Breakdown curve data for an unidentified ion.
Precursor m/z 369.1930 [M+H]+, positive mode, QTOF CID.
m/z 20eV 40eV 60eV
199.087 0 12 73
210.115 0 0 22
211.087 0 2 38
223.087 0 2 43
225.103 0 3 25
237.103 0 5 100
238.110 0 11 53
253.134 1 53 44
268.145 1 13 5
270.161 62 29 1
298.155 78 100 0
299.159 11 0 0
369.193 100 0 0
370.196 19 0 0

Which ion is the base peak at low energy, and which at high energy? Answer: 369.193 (C20H25N4O3+) and 237.103 (C15H13N2O+), respectively.
{"formula": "C20H24N4O3", "name": "3-{4-[4-(2-methoxyphenyl)pyrimidin-2-yl]piperidine-1-carbonyl}azetidin-3-ol", "smiles": "c1cccc(-c2ccnc(C3CCN(C(=O)C4(O)CNC4)CC3)n2)c1OC"}
